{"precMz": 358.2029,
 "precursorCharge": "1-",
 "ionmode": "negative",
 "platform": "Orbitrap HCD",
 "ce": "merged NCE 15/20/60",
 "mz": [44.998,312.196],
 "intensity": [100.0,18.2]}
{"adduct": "[M+HCOO]-", "candidate_formulas": "C12H29ClFN5O (+0.7 ppm), C11H29FN5O2P (+1.3 ppm), C15H30F3NS (-1.3 ppm), C20H27NO2 (+1.7 ppm); 9 CHNOPSFCl formulas within 5 ppm", "formula": "C20H27NO2", "smiles": "C1(NC2=CC(=O)CC(c3ccc(OC)cc3)C2)CCCCCC1"}
